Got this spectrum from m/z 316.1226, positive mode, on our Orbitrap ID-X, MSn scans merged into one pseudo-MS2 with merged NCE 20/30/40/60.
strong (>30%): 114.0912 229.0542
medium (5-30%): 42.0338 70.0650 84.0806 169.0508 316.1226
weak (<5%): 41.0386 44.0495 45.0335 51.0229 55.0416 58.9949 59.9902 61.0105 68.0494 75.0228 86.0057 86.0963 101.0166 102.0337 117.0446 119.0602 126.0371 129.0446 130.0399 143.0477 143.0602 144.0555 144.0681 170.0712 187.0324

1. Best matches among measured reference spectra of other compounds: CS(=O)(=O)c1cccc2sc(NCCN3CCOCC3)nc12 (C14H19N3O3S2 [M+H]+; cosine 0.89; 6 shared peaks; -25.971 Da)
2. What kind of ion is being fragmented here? [M+H]+
3. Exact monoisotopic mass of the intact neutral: 315.1154
4. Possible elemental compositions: C15H17N5OS (-0.2 ppm), C13H19FN3O3P (+1.6 ppm), C17H18ClN3O (+4.7 ppm), C13H24Cl2FNO2 (-4.7 ppm); 21 CHNOPSFCl formulas within 5 ppm
5. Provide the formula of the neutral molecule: C15H17N5OS
6. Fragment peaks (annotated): 229.0542 C11H9N4S+; 114.0912 C6H12NO+; 70.0650 C4H8N+
7. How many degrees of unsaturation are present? 10
8. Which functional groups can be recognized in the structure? tertiary amine, thioether, benzene ring, indole, morpholine
9. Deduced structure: c1ccc2c(c1)[nH]c1nc(SCCN3CCOCC3)nnc12
